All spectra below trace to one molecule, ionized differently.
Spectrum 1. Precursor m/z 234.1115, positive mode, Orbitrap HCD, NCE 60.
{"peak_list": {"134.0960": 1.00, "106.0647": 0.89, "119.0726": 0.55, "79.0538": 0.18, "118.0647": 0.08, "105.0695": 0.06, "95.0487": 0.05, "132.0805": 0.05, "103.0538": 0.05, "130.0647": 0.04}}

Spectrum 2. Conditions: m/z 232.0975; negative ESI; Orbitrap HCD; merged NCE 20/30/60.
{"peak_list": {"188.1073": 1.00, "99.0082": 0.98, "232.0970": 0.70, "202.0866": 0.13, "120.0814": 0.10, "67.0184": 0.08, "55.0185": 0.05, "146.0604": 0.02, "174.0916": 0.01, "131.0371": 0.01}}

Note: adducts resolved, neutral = 233.1042 from 234.1115 as [M+H]+, 233.1048 from 232.0975 as [M-H]-.
formula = C13H15NO3
fragments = from the [M-H]- precursor, 202.0866 C12H12NO2-, 188.1073 C12H14NO-, 120.0814 C8H10N-, 99.0082 C4H3O3-, 67.0184 C4H3O-
smiles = CCc1ccccc1N1CC(C(=O)O)CC1=O
